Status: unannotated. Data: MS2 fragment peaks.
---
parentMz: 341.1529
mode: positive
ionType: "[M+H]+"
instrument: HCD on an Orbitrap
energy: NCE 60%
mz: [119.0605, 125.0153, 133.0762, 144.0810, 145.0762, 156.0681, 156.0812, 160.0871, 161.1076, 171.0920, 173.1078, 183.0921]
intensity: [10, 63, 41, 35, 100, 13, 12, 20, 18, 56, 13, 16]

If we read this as [M+H]+, the neutral should be 341.1529 - 1.0073 = 340.1456 Da.
Even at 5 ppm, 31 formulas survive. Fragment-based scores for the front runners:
C19H21ClN4 +0.4 ppm, 100%
C15H22FN4O2P -2.4 ppm, 100%
C16H22ClFN4O -2.9 ppm, 96%
Rather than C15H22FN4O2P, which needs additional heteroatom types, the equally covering C19H21ClN4 is selected (+0.4 ppm, RDBE 11).
What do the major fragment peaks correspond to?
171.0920 C11H11N2+, loss of C8H11ClN2
161.1076 C10H13N2+, loss of C9H9ClN2
160.0871 C9H10N3+, loss of C10H12ClN
145.0762 C9H9N2+, loss of C10H13ClN2
144.0810 C10H10N+, loss of C9H12ClN3
133.0762 C8H9N2+, loss of C11H13ClN2
125.0153 C7H6Cl+, loss of C12H16N4; chlorobenzyl
Which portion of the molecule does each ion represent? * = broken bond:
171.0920 *c1ccccc1NC1(*)CCNCC1
125.0153 *Cc1cccc(Cl)c1
The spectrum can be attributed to Liproxstatin-1, C19H21ClN4, Clc1cccc(CN=C2Nc3ccccc3NC23CCNCC3)c1.
